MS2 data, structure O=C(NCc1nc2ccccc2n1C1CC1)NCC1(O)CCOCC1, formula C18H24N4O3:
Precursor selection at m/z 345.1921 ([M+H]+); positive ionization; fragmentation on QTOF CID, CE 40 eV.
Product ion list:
S, >30%	171.0925	214.0982
M, 5-30%	156.0691	188.1194
W, <5%	169.0772	131.0621
Collision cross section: 187.3
